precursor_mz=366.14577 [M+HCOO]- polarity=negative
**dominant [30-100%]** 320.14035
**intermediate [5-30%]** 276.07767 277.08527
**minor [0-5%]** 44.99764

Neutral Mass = 321.1477
Formula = C19H19N3O2
Fragments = 320.14035 C19H18N3O2-; 276.07767 C16H10N3O2-
Smiles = CC(C)Oc1ccc(C(=O)Nc2cccc(-c3ccn[nH]3)c2)cc1
Instrument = Orbitrap ID-X
Collision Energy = 30% (normalized)
